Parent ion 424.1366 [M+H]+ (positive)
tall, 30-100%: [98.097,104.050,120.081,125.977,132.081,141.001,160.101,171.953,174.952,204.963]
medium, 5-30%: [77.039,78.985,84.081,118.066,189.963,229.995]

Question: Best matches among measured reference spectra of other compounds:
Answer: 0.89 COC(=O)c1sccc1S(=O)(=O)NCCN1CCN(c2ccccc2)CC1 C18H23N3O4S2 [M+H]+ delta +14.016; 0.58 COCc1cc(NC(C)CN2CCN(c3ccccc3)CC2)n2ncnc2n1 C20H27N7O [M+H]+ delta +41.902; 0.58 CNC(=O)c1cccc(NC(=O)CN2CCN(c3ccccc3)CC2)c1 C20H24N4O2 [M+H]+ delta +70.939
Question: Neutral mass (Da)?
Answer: 423.1286
Question: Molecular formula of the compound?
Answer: C19H25N3O4S2
Question: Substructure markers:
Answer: 77.039 = phenyl
Question: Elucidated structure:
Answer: COC(=O)c1sccc1S(=O)(=O)NCC(C)N1CCN(c2ccccc2)CC1
Question: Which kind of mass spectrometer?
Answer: Bruker timsTOF Pro 2
Question: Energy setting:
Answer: 60 eV
Question: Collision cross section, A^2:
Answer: 200.1
